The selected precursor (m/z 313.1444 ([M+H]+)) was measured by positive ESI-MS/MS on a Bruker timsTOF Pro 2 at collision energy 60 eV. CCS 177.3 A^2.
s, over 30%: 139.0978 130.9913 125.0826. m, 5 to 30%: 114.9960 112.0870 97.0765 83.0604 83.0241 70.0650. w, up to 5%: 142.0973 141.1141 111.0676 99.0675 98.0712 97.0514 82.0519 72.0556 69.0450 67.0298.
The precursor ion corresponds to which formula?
C12H21N6O2S+
Calculated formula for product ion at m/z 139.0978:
C6H11N4+
Based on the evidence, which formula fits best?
C12H20N6O2S
Double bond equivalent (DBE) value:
6
Compound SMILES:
CC(C)c1nc(NS(=O)(=O)c2cnn(C(C)C)c2)n(C)n1
